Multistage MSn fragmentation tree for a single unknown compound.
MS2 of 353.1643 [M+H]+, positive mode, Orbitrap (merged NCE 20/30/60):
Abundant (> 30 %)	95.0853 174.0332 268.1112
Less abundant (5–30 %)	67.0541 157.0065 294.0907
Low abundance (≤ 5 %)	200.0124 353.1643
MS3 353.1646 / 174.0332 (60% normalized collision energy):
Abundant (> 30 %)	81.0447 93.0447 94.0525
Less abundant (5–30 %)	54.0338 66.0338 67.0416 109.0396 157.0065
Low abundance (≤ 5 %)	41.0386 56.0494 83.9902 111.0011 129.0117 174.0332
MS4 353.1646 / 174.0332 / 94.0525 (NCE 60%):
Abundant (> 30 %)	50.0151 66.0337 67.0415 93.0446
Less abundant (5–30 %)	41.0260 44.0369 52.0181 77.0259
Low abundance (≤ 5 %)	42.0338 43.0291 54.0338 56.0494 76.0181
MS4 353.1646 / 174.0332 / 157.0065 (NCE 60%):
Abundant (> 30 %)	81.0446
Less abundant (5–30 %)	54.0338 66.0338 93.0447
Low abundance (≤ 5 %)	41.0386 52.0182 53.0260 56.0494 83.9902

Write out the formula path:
C16H25N4O3S+, minus C11H17NO gives C5H8N3O2S+, minus H2NO2S gives C5H6N2+
C16H25N4O3S+, minus C11H17NO gives C5H8N3O2S+, minus H3N gives C5H5N2O2S+
Formula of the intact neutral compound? C16H24N4O3S. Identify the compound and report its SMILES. CC(C)NC(=O)NS(=O)(=O)c1cnccc1NC1CC2CCC1C2.
